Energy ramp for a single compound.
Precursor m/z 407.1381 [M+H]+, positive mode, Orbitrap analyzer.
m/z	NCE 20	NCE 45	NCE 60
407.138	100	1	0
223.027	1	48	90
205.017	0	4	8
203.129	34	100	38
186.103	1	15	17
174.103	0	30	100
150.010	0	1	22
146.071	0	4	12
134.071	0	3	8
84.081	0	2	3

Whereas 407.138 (C21H20ClN6O+) is the most intense fragment under gentle conditions, 174.103 (C10H12N3+) prevails under harsh ones.
Product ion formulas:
203.129 C11H15N4+, 186.103 C11H12N3+, 174.103 C10H12N3+, 146.071 C8H8N3+
Molecular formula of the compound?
C21H19ClN6O
Resolved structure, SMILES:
O=C(c1cc(-c2ccc(Cl)cc2)n[nH]1)N1CCCC(c2nnc3ccccn23)C1
